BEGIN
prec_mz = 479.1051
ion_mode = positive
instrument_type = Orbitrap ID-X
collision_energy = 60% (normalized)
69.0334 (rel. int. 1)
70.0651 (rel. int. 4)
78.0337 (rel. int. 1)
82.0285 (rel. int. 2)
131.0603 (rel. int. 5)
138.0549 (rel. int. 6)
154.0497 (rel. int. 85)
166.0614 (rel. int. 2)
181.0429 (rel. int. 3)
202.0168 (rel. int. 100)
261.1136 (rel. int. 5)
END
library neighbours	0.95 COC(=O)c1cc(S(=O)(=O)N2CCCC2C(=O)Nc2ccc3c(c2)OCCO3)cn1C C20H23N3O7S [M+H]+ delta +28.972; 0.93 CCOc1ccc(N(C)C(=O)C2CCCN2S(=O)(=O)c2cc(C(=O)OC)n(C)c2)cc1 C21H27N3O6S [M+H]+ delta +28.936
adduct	[M+H]+
neutral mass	478.0981
candidate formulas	C19H24ClFN2O7S (+0.3 ppm), C20H22N4O6S2 (-0.5 ppm), C27H20ClFO5 (-1.1 ppm), C13H16F6N8O3S (+1.7 ppm), C14H19ClN8O9 (+3.1 ppm); 236 CHNOPSFCl formulas within 5 ppm
formula	C20H22N4O6S2
diagnostic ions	70.0651 = pyrrolinium (proline/pyrrolidine immonium)
smiles	COC(=O)c1cc(S(=O)(=O)N2CCCC2C(=O)Nc2nc3ccc(OC)cc3s2)cn1C
